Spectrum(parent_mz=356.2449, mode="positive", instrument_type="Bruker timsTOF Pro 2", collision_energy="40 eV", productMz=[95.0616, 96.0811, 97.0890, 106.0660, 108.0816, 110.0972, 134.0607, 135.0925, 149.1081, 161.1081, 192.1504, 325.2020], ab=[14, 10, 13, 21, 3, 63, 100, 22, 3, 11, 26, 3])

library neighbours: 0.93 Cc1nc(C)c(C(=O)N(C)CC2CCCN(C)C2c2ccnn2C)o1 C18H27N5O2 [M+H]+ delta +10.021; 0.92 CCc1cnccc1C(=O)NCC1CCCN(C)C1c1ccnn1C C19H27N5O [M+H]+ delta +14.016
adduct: [M+H]+
candidate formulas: C20H29N5O (+1.2 ppm), C20H37NS2 (+2.5 ppm), C17H33N5OS (-8.3 ppm); 19 CHNOPSFCl formulas within 10 ppm
formula: C20H29N5O
smiles: CCc1cnccc1C(=O)N(C)CC1CCCN(C)C1c1ccnn1C
